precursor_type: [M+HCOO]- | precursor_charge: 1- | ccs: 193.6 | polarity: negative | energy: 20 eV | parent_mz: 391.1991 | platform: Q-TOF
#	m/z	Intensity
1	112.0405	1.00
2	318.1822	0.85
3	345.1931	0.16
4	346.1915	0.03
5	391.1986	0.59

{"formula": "C18H26N4O3", "smiles": "CNC(=O)C1CC(=O)N(C2CN(C(=O)CC3(C#N)CCCCC3)C2)C1"}
